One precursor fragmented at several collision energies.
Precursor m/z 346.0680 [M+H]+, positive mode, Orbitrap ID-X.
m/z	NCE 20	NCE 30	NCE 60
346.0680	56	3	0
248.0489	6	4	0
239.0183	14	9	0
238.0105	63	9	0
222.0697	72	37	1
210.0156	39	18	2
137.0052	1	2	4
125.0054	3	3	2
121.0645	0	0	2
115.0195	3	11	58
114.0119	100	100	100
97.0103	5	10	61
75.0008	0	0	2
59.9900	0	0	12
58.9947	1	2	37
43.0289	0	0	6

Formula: C16H15N3O2S2
Smiles: Cc1ccc(OCc2nnc(NC(=O)Cc3cccs3)s2)cc1
